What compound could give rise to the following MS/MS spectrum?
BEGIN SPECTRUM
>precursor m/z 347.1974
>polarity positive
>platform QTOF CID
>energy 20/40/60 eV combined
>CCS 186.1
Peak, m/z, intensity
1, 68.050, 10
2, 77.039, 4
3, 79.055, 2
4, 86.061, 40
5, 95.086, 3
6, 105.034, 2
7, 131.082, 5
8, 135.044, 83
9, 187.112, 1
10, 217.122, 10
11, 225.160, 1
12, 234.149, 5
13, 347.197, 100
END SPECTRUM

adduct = [M+H]+
formula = C19H26N2O4
smiles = N1CC(O)CC1C(=O)NCC1(c2ccc3c(c2)OCO3)CCCCC1
